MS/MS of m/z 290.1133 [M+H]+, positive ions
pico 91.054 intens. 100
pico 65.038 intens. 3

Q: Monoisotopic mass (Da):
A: 289.1063
Q: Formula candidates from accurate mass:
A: C14H15N3O4 (-0.8 ppm), C10H19F3NO3P (+1.9 ppm), C14H21ClFNS (-2.4 ppm); 14 CHNOPSFCl formulas within 5 ppm
Q: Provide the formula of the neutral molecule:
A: C14H15N3O4
Q: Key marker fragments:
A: 91.054 = benzyl/tropylium
Q: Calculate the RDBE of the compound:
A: 9
Q: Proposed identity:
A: Z-His-OH
Q: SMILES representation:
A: O=C(NC(Cc1cnc[nH]1)C(=O)O)OCc1ccccc1
Q: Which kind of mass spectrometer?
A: Orbitrap ID-X
Q: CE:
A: 60% (normalized)
